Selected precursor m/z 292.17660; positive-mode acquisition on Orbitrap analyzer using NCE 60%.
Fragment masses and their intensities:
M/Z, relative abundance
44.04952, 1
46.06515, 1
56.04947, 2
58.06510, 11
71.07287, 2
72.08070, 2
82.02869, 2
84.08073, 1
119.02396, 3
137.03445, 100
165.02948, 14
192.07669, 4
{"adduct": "[M+H]+", "formula": "C14H21N5O2", "rdbe": "7", "smiles": "CN(C)C(=O)c1cc(NC(=O)N2CC(N(C)C)C2)ccn1"}
